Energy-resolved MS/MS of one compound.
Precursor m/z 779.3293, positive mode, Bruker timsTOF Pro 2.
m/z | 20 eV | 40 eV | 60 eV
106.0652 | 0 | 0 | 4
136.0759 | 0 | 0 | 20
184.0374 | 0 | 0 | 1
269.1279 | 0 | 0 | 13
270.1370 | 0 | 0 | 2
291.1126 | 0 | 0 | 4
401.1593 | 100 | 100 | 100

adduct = [2M+Na]+
fragments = 401.1593 C21H22N4NaO3+; 269.1279 C16H17N2O2+; 136.0759 C8H10NO+
formula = C21H22N4O3
smiles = COc1cccc(NC(=O)CN(Cc2nc(C3CC3)no2)c2ccccc2)c1
